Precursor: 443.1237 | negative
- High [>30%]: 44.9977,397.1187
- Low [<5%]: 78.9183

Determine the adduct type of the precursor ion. [M+HCOO]-
State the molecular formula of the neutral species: C19H19ClN6O2
Suggested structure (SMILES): Cn1ncc2c1CCN(C(=O)c1ccc(Cn3cc(Cl)cn3)cc1)C2C(N)=O
Instrument: Orbitrap ID-X
Energy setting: NCE 15
